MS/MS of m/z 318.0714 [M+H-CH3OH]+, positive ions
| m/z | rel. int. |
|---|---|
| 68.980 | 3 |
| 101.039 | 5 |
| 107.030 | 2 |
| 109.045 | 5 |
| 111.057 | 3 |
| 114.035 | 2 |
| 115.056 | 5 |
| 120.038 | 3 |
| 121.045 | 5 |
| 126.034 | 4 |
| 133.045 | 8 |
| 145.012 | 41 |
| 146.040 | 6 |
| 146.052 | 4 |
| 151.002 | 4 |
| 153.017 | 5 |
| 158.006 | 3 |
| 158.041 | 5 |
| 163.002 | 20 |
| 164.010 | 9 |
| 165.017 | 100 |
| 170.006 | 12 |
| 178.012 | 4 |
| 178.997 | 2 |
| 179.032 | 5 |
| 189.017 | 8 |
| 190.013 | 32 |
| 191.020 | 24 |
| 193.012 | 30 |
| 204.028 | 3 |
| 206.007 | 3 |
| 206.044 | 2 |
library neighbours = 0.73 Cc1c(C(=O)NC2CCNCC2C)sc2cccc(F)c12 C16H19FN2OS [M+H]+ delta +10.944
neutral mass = 349.0896
candidate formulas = C17H20NO3PS (+0.5 ppm), C16H16FN3O3S (+2.0 ppm), C16H19ClF3NS (+7.0 ppm), C11H14F3N7OS (-8.4 ppm), C14H15F4N3OS (+9.0 ppm); 99 CHNOPSFCl formulas within 10 ppm
formula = C16H16FN3O3S
diagnostic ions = 109.045 = fluorobenzyl
smiles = COCc1c(C(=O)NC(C)c2nc(C)no2)sc2cccc(F)c12
instrument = Bruker timsTOF Pro 2
collision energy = 60 eV
